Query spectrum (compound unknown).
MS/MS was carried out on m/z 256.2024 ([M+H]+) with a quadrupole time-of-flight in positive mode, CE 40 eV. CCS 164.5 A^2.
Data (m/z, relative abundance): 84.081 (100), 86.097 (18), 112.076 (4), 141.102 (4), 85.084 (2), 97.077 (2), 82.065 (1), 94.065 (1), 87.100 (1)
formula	C13H25N3O2
smiles	CC(O)CN1CCN(C(=O)CN(C)C2CC2)CC1
